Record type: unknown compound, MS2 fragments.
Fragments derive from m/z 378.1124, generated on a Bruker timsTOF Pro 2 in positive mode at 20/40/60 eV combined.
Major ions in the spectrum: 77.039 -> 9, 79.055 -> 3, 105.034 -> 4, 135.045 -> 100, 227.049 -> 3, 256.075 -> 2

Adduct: [M+H]+
Formula: C17H19N3O5S
Smiles: CNS(=O)(=O)c1cccc(CNC(=O)NCc2ccc3c(c2)OCO3)c1
